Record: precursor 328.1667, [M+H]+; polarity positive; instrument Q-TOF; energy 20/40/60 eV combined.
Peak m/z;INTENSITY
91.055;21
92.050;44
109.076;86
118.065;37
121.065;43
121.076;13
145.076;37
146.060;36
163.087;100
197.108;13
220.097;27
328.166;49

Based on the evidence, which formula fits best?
C18H21N3O3
Structure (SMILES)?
COC(C(=O)NCCC(=O)Nc1cccc(C)n1)c1ccccc1
Identify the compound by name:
3-(2-methoxy-2-phenylacetamido)-N-(6-methylpyridin-2-yl)propanamide
